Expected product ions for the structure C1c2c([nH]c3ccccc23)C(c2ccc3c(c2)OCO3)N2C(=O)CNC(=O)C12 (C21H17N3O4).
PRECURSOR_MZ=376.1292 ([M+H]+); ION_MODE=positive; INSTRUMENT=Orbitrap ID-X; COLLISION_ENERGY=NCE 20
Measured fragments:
<productMz>254.0927 135.0437 263.0942 262.0866 257.1027 376.1299 226.0976 250.0864 169.0767</productMz>
<rel>999 282 80 72 68 46 28 26 26</rel>
<assignment>"C14H12N3O2+" "C8H7O2+" "C17H13NO2+" "C17H12NO2+" "" "C21H18N3O4+" "C13H12N3O+" "C16H12NO2+" "C11H9N2+"</assignment>
